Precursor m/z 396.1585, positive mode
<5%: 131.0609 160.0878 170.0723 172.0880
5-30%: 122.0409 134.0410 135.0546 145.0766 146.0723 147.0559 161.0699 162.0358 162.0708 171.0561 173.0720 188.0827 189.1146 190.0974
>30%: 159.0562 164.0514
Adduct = [M+H]+
Formula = C19H18FN7O2
Precursor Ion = C19H19FN7O2+
Fragments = 190.0974 C10H12N3O+; 161.0699 C9H9N2O+; 135.0546 C7H7N2O+; 131.0609 C8H7N2+
Smiles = NC(=O)c1cccnc1N1CCN(C(=O)c2cn(-c3ccc(F)cc3)nn2)CC1
Instrument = Bruker timsTOF Pro 2
Collision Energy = 40 eV
Ccs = 199.8
